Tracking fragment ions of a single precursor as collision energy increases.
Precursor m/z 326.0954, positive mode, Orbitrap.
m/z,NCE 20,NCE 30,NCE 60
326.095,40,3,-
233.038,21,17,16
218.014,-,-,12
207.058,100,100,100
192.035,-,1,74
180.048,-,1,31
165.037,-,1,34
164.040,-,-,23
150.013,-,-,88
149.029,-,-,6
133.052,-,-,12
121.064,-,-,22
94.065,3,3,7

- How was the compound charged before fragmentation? [M+H]+
- Molecular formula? C17H15N3O2S
- Proposed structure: COc1ccc(-c2csc(NC(=O)Nc3ccccc3)n2)cc1
